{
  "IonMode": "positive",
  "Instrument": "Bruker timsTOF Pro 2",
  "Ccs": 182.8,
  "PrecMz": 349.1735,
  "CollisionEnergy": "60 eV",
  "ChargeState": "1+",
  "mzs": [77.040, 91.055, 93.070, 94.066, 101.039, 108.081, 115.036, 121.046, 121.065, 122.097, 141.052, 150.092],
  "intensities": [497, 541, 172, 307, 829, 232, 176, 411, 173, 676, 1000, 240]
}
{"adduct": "[M+H]+", "formula": "C19H22F2N2O2", "smiles": "CC(c1ccc(F)c(F)c1)N(C)C(=O)CN1CCCc2occc2C1"}
